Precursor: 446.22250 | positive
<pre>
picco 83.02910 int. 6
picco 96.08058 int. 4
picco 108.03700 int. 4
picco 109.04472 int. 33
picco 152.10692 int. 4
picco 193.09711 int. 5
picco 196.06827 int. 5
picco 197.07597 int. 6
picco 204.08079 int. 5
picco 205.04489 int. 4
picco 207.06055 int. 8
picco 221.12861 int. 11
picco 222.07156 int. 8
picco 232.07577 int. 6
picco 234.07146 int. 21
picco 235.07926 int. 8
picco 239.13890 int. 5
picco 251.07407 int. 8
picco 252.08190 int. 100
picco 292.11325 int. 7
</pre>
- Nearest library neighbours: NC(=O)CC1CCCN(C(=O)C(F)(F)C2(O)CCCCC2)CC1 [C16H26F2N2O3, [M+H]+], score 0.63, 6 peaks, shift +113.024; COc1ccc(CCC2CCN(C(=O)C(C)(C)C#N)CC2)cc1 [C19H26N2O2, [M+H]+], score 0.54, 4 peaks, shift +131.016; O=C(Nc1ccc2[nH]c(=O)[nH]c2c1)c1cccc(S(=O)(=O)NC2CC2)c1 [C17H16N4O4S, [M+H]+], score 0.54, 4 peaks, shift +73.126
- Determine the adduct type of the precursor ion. [M+H]+
- Monoisotopic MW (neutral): 445.2166
- Formulas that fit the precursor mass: C22H37ClNO4P (+0.8 ppm), C16H30F3N5O6 (+0.9 ppm), C13H32ClN9O6 (-2.7 ppm), C27H28FN3O2 (-3.0 ppm); 66 CHNOPSFCl formulas within 5 ppm
- Empirical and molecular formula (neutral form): C27H28FN3O2
- Loss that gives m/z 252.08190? C11H18N2O
- Diagnostic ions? 109.04472 = fluorobenzyl
- IHD? 15
- In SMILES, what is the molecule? O=C(c1cc2ccccc2n1Cc1ccccc1F)N1CCC2C(CCC(=O)N2C2CC2)C1
- Instrument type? Orbitrap ID-X, MSn scans merged into one pseudo-MS2
- Which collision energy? NCE 20/30/40/60 merged
